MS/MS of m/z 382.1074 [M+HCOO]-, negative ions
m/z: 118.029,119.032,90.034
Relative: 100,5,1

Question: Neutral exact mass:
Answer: 337.1096
Question: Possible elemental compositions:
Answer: C15H19N3O4S (-1.3 ppm), C16H20FN3S2 (+2.8 ppm), C14H22F2NO2PS (+4.5 ppm), C12H20ClF4NO3 (+7.2 ppm), C16H17F2N3OS (+9.4 ppm); 68 CHNOPSFCl formulas within 10 ppm
Question: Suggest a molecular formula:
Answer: C15H19N3O4S
Question: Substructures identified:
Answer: sulfone, nitrile, urea, benzene ring, pyrrolidine
Question: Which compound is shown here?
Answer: N-[2-(4-cyanophenoxy)ethyl]-3-methanesulfonylpyrrolidine-1-carboxamide
Question: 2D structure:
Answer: CS(=O)(=O)C1CCN(C(=O)NCCOc2ccc(C#N)cc2)C1
Question: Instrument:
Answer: Bruker timsTOF Pro 2
Question: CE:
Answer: 40 eV
Question: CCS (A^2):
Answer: 189.2
